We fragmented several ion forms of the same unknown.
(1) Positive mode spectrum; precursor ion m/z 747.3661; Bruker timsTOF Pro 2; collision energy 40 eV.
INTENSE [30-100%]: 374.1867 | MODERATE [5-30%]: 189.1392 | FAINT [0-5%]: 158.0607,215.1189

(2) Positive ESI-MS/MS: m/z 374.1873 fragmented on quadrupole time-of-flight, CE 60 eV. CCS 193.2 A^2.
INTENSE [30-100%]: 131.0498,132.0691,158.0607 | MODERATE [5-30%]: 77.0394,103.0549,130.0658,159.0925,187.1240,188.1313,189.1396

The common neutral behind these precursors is 373.1794 from 747.3661 as [2M+H]+, 373.1800 from 374.1873 as [M+H]+.
1. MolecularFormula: C23H23N3O2
2. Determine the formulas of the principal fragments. from the [M+H]+ precursor, 187.1240 C12H15N2+; 158.0607 C10H8NO+; 132.0691 C8H8N2+; 131.0498 C9H7O+; 103.0549 C8H7+
3. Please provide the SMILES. O=C(Cc1cc2ccccc2c(=O)[nH]1)N1CC2CCCCN2c2ccccc21
